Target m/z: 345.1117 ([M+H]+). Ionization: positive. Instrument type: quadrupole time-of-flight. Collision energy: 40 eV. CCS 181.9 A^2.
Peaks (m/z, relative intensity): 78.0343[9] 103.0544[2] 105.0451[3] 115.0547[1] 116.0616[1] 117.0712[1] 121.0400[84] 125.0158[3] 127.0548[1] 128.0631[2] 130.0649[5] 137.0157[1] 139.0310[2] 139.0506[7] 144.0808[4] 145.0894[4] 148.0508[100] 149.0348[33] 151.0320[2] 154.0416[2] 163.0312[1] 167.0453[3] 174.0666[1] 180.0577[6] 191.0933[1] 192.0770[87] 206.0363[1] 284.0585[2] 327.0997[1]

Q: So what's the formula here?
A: C17H17ClN4O2
Q: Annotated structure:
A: NC(=O)c1ccc(C(=O)N2CCNCC2c2ccccc2Cl)nc1
